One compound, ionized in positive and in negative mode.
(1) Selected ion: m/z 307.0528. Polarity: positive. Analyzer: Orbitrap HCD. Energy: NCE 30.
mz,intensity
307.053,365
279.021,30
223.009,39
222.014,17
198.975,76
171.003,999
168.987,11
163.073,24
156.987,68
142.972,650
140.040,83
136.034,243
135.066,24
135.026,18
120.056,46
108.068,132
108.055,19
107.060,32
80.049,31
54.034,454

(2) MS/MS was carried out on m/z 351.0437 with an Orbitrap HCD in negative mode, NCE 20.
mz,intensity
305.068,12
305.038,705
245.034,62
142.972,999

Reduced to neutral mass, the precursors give 306.0455 from 307.0528 as [M+H]+; 306.0455 from 351.0437 as [M+HCOO]-.
Elemental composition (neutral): C12H11ClN6S. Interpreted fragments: from the [M+HCOO]- precursor, 305.038 C12H10ClN6S-, 142.972 C6H4ClS-. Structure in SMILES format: Clc1ccc(SCCNc2ccc3nnnn3n2)cc1.
